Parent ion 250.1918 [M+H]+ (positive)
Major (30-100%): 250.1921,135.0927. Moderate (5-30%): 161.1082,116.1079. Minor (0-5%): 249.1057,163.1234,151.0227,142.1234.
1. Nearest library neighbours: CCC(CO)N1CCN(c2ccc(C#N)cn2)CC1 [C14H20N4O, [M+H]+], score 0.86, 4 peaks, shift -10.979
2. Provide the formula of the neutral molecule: C14H23N3O
3. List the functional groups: alcohol, tertiary amine, pyridine, piperazine
4. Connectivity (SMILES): CCC(CO)N1CCN(c2cccc(C)n2)CC1
5. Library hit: 2-[4-(6-methylpyridin-2-yl)piperazin-1-yl]butan-1-ol
6. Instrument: Bruker timsTOF Pro 2
7. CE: 20 eV
8. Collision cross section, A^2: 159.9
